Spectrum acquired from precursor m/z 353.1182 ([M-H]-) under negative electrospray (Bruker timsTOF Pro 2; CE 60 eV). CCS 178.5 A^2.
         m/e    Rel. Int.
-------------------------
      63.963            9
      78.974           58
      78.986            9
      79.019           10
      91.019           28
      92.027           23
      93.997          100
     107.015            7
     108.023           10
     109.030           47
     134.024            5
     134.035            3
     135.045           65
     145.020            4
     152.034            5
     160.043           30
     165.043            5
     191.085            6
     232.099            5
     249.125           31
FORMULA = C16H22N2O5S
SMILES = CS(=O)(=O)NC1CCCC1CNC(=O)c1cccc2c1OCCO2
